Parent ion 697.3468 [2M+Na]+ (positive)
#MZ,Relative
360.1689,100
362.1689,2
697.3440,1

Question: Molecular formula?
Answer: C20H23N3O2
Question: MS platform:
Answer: Bruker timsTOF Pro 2
Question: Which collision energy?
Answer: 20 eV
Question: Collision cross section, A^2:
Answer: 253.3
